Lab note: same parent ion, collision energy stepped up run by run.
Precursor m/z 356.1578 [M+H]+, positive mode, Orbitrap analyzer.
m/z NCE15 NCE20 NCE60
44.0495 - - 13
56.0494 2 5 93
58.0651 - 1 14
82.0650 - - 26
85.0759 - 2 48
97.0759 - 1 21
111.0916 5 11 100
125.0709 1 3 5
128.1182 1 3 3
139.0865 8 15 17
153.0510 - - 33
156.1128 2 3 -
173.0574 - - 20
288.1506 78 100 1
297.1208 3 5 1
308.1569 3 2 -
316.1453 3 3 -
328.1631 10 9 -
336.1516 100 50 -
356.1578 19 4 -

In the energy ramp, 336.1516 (C17H20F2N3O2+) starts as the base peak and 111.0916 (C6H11N2+) ends as it.
fragments	336.1516 C17H20F2N3O2+; 328.1631 C16H21F3N3O+; 288.1506 C16H19FN3O+; 173.0574 C9H8F3+; 153.0510 C9H7F2+; 139.0865 C7H11N2O+; 111.0916 C6H11N2+; 97.0759 C5H9N2+
formula	C17H20F3N3O2
smiles	O=C1CN(C2CN(C(=O)CCc3ccc(C(F)(F)F)cc3)C2)CCN1
